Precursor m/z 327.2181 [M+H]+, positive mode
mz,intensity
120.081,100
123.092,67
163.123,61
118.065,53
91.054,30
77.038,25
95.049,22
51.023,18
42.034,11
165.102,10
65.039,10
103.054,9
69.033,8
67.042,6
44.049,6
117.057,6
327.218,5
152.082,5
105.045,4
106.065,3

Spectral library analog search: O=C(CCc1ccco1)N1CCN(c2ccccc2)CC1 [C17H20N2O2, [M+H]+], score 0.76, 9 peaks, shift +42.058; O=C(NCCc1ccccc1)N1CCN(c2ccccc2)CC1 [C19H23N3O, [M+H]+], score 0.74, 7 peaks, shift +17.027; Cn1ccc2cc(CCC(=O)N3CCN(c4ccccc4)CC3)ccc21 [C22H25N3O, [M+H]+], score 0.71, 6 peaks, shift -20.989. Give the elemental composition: C19H26N4O. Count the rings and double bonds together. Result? 9. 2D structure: Cc1n[nH]c(C)c1C(C)CC(=O)N1CCN(c2ccccc2)CC1. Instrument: Orbitrap ID-X, MSn scans merged into one pseudo-MS2. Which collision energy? NCE 20/30/40/60 merged.
